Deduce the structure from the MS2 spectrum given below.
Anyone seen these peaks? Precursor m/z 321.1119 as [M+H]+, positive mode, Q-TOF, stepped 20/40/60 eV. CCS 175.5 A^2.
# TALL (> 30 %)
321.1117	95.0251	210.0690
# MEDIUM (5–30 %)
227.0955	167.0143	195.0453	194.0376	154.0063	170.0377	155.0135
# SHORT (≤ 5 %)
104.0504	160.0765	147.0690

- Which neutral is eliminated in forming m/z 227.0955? C4H2N2O
- Identify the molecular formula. C15H17ClN4O2
- What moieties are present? amide, methoxy, aniline nitrogen, benzene ring, pyrrolidine, pyrazole, aryl chloride
- Any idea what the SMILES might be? COc1ccc(Cl)cc1N1CCC(NC(=O)c2cn[nH]c2)C1
